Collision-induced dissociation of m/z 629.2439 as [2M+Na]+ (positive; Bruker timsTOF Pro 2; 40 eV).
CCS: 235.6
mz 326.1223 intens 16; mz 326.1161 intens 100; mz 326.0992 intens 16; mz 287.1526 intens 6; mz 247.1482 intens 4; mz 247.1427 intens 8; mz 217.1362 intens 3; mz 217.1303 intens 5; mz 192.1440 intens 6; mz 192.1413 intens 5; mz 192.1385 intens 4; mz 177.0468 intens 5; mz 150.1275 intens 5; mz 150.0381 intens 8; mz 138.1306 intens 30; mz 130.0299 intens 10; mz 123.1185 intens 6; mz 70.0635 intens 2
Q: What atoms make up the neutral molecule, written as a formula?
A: C17H18FNO3
Q: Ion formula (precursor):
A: C34H36F2N2NaO6+
Q: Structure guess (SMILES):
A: c1ccc(CC(=O)NCC(C)Oc2ccccc2F)c(O)c1
